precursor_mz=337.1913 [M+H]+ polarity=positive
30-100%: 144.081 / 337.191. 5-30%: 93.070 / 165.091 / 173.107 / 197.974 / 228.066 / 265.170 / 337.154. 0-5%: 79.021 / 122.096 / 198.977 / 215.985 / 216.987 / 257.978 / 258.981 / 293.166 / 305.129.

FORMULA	C21H24N2O2
FRAGMENTS	265.170 C18H21N2+; 165.091 C10H13O2+; 144.081 C10H10N+; 93.070 C7H9+
RDBE	11
CLASS	Alkaloids and derivatives / Ibogan-type alkaloids
NP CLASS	Alkaloids / Tryptophan alkaloids / Iboga type
NAME	Catharanthine
SMILES	CCC1=CC2CN3CCc4c([nH]c5ccccc45)C(C(=O)OC)(C2)C13
MAIN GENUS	Catharanthus
INSTRUMENT	Orbitrap ID-X
COLLISION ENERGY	20% (normalized)
